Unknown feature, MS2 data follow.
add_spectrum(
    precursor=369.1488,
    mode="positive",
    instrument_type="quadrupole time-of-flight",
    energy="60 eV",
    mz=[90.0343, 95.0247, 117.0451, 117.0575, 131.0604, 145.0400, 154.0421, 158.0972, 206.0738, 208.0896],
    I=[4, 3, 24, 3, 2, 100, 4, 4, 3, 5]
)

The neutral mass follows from [M+H]+ as 369.1488 - 1.0073 = 368.1415 Da.
Taking C20H21ClN4O from the 95 candidates at 10 ppm (+3.1 ppm error, RDBE 12).
Annotated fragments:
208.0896 C12H15ClN+, loss of C8H7N3O
158.0972 C11H12N+, loss of C9H10ClN3O
154.0421 C8H9ClN+, loss of C12H13N3O
145.0400 C8H5N2O+, loss of C12H17ClN2
117.0451 C7H5N2+, loss of C13H17ClN2O
90.0343 C6H4N+, loss of C14H18ClN3O
Identified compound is N-{[1-(5-chloro-2-methylphenyl)pyrrolidin-3-yl]methyl}-1H-pyrrolo[3,2-b]pyridine-3-carboxamide; C20H21ClN4O; Cc1ccc(Cl)cc1N1CCC(CNC(=O)c2c[nH]c3cccnc23)C1
